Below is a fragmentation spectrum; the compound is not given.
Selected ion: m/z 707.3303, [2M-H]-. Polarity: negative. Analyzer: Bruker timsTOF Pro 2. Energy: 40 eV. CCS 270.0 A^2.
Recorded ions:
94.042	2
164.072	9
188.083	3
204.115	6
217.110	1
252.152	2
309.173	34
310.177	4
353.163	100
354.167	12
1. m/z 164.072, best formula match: C9H10NO2-
2. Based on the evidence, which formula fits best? C19H22N4O3
3. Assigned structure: C(C(=O)O)N(Cc1ccccc1)C(=O)C1CCN(c2cnccn2)CC1
